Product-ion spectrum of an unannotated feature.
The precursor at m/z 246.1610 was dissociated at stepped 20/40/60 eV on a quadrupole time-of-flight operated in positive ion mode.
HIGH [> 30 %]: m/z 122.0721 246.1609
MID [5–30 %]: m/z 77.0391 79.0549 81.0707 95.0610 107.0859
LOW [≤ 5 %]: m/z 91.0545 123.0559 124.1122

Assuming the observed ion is [M+H-H2O]+, M is 246.1610 + 17.0033 = 263.1643 Da.
Within 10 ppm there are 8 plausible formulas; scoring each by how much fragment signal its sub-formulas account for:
C11H22FN3O3 -0.9 ppm, 52%
C12H26NO3P -2.8 ppm, 30%
C14H21N3O2 +3.5 ppm, 95%
C7H18FN9O +9.3 ppm, 88%
C11H25N3O2S -9.3 ppm, 52%
Peak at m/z 124.1122: consistent with C8H14N+ from C14H21N3O2, impossible for C7H18FN9O.
Final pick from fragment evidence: C14H21N3O2, at +3.5 ppm, RDBE 6.
Diagnostic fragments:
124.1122 C8H14N+, loss of C6H6N2O
123.0559 C6H7N2O+, loss of C8H13N
122.0721 C6H8N3+, loss of C8H12O
107.0859 C8H11+, loss of C6H9N3O
95.0610 C5H7N2+, loss of C9H13NO
91.0545 C7H7+, loss of C7H13N3O
81.0707 C6H9+, loss of C8H11N3O
79.0549 C6H7+, loss of C8H13N3O
77.0391 C6H5+, loss of C8H15N3O
The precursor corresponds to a C14H21N3O2 species with structure Cc1cc(CC(=O)NC2C3CCC(C3)C2CO)n[nH]1.
